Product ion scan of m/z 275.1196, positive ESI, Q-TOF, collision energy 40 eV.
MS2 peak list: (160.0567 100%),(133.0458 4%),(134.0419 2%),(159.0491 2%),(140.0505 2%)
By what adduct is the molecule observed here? [M+H]+
Neutral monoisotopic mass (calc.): 274.1118
State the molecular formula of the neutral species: C15H15FN2O2
What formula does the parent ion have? C15H16FN2O2+
Major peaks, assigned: 160.0567 C10H7FN+
Structure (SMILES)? O=C(O)C1CCCN1Cc1ccc(F)c2cccnc12
